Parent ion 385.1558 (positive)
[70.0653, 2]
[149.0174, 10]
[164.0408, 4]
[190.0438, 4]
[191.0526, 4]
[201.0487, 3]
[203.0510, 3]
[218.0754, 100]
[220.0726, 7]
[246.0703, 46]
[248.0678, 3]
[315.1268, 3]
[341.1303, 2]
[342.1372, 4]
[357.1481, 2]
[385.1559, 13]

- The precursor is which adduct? [M+H]+
- What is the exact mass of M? 384.1481
- Elemental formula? C17H20N8OS
- Main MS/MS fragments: 315.1268 C16H19N4OS+; 246.0703 C12H12N3OS+; 218.0754 C11H12N3S+; 190.0438 C9H8N3S+; 149.0174 C7H5N2S+
- Putative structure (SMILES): Cc1cc2c(N3CCCC3C(=O)N3CCC(c4nn[nH]n4)C3)ncnc2s1
- Instrument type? Bruker timsTOF Pro 2
- Energy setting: 20/40/60 eV combined
- CCS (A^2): 187.4
